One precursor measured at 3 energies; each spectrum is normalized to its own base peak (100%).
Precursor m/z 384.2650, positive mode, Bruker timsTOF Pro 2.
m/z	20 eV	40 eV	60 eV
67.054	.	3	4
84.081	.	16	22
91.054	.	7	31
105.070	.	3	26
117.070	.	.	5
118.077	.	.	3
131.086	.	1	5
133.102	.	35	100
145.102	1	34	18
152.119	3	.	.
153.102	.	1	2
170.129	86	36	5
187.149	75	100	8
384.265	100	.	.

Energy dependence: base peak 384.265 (C23H34N3O2+) at low CE -> 133.102 (C10H13+) at high CE.
ADDUCT	[M+H]+
FRAGMENTS	187.149 C14H19+, 170.129 C8H16N3O+, 145.102 C11H13+, 133.102 C10H13+, 105.070 C8H9+, 91.054 C7H7+, 84.081 C5H10N+
FORMULA	C23H33N3O2
SMILES	CC(C)c1ccc(C2(C(=O)N3CCCC(N4CCNC4=O)C3)CCCC2)cc1
